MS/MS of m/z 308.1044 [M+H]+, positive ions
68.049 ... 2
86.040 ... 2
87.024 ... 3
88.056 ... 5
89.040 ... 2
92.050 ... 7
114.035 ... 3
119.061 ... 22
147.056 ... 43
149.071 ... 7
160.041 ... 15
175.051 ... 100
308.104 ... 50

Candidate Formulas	C14H14FN3O4 (+0.9 ppm), C9H18ClN7OS (-3.5 ppm), C10H21F3NO2PS (-3.7 ppm), C15H15F2N3S (+5.4 ppm); 47 CHNOPSFCl formulas within 10 ppm
Formula	C14H14FN3O4
Precursor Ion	C14H15FN3O4+
Rdbe	9
Smiles	Cn1c(=O)[nH]c2ccc(C(=O)N3CCC(F)(C(=O)O)C3)cc21
Instrument	Bruker timsTOF Pro 2
Collision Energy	stepped 20/40/60 eV
Ccs	173.0
